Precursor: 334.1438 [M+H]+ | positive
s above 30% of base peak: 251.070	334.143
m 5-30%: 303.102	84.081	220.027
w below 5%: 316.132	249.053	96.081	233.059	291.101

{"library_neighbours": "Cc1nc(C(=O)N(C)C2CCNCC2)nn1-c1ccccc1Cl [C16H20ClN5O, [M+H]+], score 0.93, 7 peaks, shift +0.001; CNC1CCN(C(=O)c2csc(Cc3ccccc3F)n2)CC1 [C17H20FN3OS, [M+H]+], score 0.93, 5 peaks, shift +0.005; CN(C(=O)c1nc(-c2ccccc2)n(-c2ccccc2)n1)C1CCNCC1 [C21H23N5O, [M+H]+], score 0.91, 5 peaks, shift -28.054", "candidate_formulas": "C9H19F4N7S (+1.9 ppm), C16H20ClN5O (+2.7 ppm), C18H20FNO4 (-3.3 ppm), C16H28ClNS2 (+4.1 ppm), C11H17F6N5 (-6.9 ppm); 54 CHNOPSFCl formulas within 10 ppm", "formula": "C16H20ClN5O", "smiles": "CNC1CCN(C(=O)c2nc(C)n(-c3ccc(Cl)cc3)n2)CC1", "instrument": "Bruker timsTOF Pro 2", "collision_energy": "20 eV", "ccs": "181.1"}
